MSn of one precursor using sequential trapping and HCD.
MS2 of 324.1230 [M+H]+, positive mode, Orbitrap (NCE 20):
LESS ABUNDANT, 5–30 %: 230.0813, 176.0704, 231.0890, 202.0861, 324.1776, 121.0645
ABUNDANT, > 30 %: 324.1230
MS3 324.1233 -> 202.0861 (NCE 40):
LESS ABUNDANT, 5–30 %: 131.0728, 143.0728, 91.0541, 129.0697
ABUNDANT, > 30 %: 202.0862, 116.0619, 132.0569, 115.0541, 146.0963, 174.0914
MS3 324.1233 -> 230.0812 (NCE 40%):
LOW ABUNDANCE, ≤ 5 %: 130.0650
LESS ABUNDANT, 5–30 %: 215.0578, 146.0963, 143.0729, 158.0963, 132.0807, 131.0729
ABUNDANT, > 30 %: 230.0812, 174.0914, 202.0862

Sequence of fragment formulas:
C19H18NO4+ -(C7H6O2)-> C12H12NO2+
C19H18NO4+ -(C6H6O)-> C13H12NO3+
Formula	C19H17NO4
Smiles	Cc1cc(=O)oc2cc(NC(=O)C(C)Oc3ccccc3)ccc12
